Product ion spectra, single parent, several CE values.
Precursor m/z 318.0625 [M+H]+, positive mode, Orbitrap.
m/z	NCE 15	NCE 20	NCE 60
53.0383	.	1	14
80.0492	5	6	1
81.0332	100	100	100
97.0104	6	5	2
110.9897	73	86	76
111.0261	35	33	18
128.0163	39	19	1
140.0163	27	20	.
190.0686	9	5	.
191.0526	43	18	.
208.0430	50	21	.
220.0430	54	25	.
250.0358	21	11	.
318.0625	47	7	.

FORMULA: C16H15NO2S2
SMILES: O=C(c1cccs1)N(CCc1cccs1)Cc1ccoc1
